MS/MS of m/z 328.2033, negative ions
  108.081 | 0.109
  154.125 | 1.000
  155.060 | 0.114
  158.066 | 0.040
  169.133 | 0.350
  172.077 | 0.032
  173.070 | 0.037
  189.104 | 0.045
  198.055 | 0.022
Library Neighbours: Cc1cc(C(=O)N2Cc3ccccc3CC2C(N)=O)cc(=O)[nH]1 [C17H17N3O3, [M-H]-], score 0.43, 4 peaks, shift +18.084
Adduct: [M-H]-
Formula: C19H27N3O2
Fragments: 169.133 C9H17N2O-, 155.060 C10H7N2-, 154.125 C9H16NO-
Rdbe: 8
Groups: amide; tertiary amine; benzene ring
Smiles: NC(=O)C1Cc2ccccc2CN1CC(=O)NCC1CCCCC1
Instrument: Bruker timsTOF Pro 2
Collision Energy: 40 eV
Ccs: 184.2
